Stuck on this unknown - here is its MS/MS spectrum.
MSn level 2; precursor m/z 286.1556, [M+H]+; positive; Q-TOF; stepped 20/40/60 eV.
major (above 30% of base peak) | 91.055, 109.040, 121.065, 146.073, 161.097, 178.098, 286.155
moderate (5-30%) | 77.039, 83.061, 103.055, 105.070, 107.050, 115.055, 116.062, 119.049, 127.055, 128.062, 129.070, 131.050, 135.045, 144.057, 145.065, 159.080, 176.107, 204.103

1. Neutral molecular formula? C16H19N3O2
2. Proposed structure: COc1ccc(C2CCCN2c2nc(C3CC3)no2)cc1
